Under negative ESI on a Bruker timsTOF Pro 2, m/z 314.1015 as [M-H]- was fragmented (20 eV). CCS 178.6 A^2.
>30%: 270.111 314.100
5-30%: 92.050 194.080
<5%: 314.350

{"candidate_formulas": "C10H22FN3O3S2 (+0.4 ppm), C15H16F3NO3 (+1.7 ppm), C10H17N7O3S (-8.2 ppm), C12H20F3NO3S (-9.0 ppm); 49 CHNOPSFCl formulas within 10 ppm", "formula": "C15H16F3NO3", "neutral_losses": "CO2 (carbon dioxide) to 270.111", "groups": "carboxylic acid; amide; benzene ring; trifluoromethyl", "smiles": "c1c(NC(=O)C2CCCC(C(F)(F)F)C2)cccc1C(=O)O"}
